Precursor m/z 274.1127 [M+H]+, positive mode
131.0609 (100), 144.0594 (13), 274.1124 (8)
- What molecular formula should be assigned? C13H15N5S
- What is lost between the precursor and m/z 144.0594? C8H6N2
- Resolved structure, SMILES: CC(C)c1nsc(NCc2ccc3[nH]cnc3c2)n1
- Which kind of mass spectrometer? Bruker timsTOF Pro 2
- Which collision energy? 20 eV
- Collision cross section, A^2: 163.0
